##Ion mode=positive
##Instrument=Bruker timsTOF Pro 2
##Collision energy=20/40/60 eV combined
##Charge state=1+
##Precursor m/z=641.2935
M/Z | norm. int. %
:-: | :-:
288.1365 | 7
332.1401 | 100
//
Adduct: [2M+Na]+
Formula: C15H23N3O2S
Fragments: 332.1401 C15H23N3NaO2S+
